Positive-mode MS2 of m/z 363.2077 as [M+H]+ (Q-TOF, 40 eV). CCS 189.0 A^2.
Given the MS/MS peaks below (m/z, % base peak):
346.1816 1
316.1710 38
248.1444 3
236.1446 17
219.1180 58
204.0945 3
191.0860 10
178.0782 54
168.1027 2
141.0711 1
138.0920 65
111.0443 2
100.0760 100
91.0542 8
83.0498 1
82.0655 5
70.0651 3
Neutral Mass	362.1994
Formula	C23H26N2O2
Smiles	NC1(C(=O)NCC2CC3c4ccccc4C2c2ccccc23)CCOCC1
